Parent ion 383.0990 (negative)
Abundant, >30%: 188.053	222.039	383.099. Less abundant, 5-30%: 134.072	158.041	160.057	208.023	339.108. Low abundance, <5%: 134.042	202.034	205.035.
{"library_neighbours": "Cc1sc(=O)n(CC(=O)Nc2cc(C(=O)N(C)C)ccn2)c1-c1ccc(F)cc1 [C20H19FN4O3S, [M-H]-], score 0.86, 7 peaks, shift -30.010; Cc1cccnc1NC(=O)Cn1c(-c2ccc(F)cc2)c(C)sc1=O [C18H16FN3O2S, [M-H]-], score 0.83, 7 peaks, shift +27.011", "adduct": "[M-H]-", "formula": "C19H17FN4O2S", "fragments": "339.108 C18H16FN4S-, 222.039 C11H9FNOS-, 208.023 C10H7FNOS-, 134.072 C7H8N3-", "smiles": "Cc1sc(=O)n(CC(=O)Nc2ccc(C3CC3)nn2)c1-c1ccc(F)cc1", "name": "N-(6-cyclopropylpyridazin-3-yl)-2-[4-(4-fluorophenyl)-5-methyl-2-oxo-2,3-dihydro-1,3-thiazol-3-yl]acetamide", "instrument": "Bruker timsTOF Pro 2", "collision_energy": "stepped 20/40/60 eV", "ccs": "193.5"}
